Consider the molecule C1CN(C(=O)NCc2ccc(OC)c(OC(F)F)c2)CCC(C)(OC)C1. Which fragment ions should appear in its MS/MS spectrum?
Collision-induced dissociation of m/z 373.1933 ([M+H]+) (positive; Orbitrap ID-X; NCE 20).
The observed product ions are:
112.1119 ... 44%, 138.0912 ... 36%,
167.1178 ... 35%, 170.1174 ... 5%,
187.0565 ... 100%, 245.0920 ... 6%,
301.1553 ... 8%, 341.1667 ... 40%
